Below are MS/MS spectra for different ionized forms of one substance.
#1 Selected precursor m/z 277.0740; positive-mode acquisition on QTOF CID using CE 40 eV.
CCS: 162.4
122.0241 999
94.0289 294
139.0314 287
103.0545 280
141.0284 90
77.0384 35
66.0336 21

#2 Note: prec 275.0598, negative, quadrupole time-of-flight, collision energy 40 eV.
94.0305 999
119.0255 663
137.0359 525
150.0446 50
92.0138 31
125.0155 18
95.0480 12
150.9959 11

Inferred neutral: 276.0667 from 277.0740 as [M+H]+, 276.0671 from 275.0598 as [M-H]-
Formula	C14H13ClN2O2
Fragments	from the [M+H]+ precursor, 139.0314 C8H8Cl+, 122.0241 C6H4NO2+, 103.0545 C8H7+, 94.0289 C5H4NO+, 77.0384 C6H5+
Smiles	O=C(NCCc1ccc(Cl)cc1)c1cccnc1O
